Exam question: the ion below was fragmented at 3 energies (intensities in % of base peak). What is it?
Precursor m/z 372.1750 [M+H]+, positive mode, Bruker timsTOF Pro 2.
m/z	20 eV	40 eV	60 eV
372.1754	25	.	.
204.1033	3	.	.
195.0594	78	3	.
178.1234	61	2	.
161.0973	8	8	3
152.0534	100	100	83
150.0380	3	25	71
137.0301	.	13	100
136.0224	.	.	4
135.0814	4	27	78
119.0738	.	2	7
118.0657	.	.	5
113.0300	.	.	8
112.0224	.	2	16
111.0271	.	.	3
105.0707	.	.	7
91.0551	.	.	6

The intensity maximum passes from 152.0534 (C8H10NS+) at low energy to 137.0301 (C7H7NS+) at high energy.
1. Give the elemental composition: C20H25N3O2S
2. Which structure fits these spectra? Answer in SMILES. COc1ccc2c(c1)CCCN(C(=O)NC(c1nc(C)cs1)C1CC1)C2
